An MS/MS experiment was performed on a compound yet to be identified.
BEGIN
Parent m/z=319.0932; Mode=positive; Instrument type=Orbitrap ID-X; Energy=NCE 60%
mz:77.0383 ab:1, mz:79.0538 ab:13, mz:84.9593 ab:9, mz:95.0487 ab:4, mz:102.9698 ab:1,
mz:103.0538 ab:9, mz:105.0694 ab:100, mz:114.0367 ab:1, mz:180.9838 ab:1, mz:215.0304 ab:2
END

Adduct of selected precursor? [M+H]+
What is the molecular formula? C16H18N2OS2
Structure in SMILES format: S1c2c(nc(SC)n(CCc3ccccc3)c2=O)CC1C
